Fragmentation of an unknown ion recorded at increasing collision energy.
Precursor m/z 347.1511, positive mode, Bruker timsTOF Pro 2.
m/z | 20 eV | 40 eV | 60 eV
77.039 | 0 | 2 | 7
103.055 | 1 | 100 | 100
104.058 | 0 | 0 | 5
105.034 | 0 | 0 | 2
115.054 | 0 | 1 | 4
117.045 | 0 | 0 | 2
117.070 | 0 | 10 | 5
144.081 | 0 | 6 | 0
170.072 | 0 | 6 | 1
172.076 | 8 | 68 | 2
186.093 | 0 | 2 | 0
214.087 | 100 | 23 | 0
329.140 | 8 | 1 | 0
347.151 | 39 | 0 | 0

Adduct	[M+H]+
Fragments	214.087 C13H12NO2+; 172.076 C11H10NO+
Formula	C20H18N4O2
Smiles	Cc1nc(CCC(=O)Nc2ccc3c[nH]nc3c2)oc1-c1ccccc1
Name	N-(2H-indazol-6-yl)-3-(4-methyl-5-phenyl-1,3-oxazol-2-yl)propanamide
